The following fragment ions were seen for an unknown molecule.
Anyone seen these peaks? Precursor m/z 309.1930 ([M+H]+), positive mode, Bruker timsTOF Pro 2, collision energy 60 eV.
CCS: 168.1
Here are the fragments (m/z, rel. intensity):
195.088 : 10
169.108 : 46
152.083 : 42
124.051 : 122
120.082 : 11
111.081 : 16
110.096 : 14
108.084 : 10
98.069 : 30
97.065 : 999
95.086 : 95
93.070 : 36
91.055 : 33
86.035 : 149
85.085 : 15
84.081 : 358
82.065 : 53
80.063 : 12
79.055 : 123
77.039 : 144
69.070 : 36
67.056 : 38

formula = C15H24N4O3
smiles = CC1OC(C)C(C(=O)N2CCC(n3cn[nH]c3=O)CC2)C1C
